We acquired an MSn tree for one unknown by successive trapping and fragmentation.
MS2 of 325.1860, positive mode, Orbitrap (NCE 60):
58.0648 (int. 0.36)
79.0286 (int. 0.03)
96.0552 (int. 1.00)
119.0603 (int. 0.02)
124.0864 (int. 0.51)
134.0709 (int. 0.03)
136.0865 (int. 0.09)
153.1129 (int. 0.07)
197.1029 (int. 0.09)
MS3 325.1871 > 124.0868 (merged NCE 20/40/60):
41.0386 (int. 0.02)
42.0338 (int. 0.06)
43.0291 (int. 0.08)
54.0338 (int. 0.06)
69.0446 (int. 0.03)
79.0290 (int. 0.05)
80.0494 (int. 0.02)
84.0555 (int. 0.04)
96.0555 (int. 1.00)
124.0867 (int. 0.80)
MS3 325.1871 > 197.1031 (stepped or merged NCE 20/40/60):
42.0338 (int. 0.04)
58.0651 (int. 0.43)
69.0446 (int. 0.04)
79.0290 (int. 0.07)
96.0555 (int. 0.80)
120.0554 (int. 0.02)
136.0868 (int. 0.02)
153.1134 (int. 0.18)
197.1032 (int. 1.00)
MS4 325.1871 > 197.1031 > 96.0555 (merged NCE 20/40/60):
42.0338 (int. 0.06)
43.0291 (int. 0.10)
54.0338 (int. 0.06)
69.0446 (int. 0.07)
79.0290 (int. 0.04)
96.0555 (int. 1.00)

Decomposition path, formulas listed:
C15H25N4O4+ -(C9H15NO4)-> C6H10N3+
C15H25N4O4+ -(C7H12O2)-> C8H13N4O2+ -(C4H7NO2)-> C4H6N3+
{"adduct": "[M+H]+", "formula": "C15H24N4O4", "smiles": "CCOC(=O)n1nc(N)c2c1C(C)(C)N(C(=O)OC(C)(C)C)C2"}
